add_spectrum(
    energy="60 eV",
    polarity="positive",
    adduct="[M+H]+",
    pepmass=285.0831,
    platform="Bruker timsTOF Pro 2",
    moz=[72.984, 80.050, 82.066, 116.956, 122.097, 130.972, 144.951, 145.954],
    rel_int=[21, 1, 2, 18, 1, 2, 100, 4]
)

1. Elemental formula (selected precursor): C13H18ClN2OS+
2. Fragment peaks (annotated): 144.951 C5H2ClOS+, 116.956 C4H2ClS+
3. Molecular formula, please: C13H17ClN2OS
4. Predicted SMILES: O=C(NCC1CCN(C2CC2)C1)c1ccc(Cl)s1
